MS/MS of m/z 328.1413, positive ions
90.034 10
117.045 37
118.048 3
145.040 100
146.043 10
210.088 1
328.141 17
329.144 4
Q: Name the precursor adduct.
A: [M+H]+
Q: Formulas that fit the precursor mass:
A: C11H20F3N5OS (-0.1 ppm), C13H24ClF2N3S (-2.2 ppm), C16H17N5O3 (+2.7 ppm); 41 CHNOPSFCl formulas within 10 ppm
Q: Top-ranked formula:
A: C16H17N5O3
Q: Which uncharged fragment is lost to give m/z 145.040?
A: C8H13N3O2
Q: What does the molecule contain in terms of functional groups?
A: amide; pyridine; morpholine
Q: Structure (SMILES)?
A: Cc1noc(C2CN(C(=O)c3cc4cccnc4[nH]3)CC(C)O2)n1
Q: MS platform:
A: Bruker timsTOF Pro 2
Q: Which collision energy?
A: 20/40/60 eV combined
Q: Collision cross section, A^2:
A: 182.8
